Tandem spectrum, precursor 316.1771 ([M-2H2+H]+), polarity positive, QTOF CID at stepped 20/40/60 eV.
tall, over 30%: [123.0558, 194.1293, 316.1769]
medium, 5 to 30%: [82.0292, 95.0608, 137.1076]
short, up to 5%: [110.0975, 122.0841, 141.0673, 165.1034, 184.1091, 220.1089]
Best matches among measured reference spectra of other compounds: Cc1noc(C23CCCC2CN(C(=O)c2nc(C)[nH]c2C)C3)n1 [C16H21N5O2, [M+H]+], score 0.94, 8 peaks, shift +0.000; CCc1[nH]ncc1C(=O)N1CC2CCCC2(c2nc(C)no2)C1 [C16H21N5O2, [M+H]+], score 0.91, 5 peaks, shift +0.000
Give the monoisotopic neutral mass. 319.2008
Formula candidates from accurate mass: C16H25N5O2 (+0.9 ppm), C11H26ClN9 (+3.6 ppm), C15H29NO6 (+5.1 ppm), C13H29N5O2S (-9.6 ppm); 11 CHNOPSFCl formulas within 10 ppm
What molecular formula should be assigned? C16H25N5O2
Precursor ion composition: C16H22N5O2+
Total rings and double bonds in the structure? 7
Tentative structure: Cc1noc(C2CCC(CNCc3c[nH]nc3C(C)(C)C)O2)n1
